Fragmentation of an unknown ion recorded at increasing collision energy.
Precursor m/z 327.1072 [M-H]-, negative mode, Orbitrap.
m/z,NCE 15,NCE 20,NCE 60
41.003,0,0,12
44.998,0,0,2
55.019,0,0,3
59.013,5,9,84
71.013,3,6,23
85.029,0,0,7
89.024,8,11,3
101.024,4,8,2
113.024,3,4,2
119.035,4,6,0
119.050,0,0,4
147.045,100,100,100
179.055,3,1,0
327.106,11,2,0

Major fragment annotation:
147.045 C9H7O2-; 89.024 C3H5O3-; 71.013 C3H3O2-; 59.013 C2H3O2-; 41.003 C2HO-
Formula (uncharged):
C15H20O8
Candidate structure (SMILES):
O=C(CCOC1OC(CO)C(O)C(O)C1O)c1ccc(O)cc1
What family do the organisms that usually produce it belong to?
Pinaceae
